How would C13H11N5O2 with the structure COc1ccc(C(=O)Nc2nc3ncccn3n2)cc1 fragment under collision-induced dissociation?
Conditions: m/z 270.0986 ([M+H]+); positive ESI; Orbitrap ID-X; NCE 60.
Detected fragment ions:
short [<5%] at m/z 53.039 77.038 [C6H5+] 162.041 [C6H4N5O+] 252.088 [C13H10N5O+].
medium [5-30%] at m/z 79.054 [C6H7+] 92.026 [C6H4O+] 105.045 125.060 209.070.
tall [>30%] at m/z 95.049 [C6H7O+] 135.044 [C8H7O2+].
